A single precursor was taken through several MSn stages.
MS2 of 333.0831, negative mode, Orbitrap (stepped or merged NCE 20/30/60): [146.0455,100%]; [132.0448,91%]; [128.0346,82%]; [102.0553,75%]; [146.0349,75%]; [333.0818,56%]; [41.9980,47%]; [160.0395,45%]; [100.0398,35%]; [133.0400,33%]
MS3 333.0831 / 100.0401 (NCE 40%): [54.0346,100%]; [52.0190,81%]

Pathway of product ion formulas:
C14H13N4O6-, minus C10H7N3O4 gives C4H6NO2-
ADDUCT: [M-H]-
FORMULA: C14H14N4O6
SMILES: O=C(O)CCC(NC(=O)Cn1nnc2ccccc2c1=O)C(=O)O
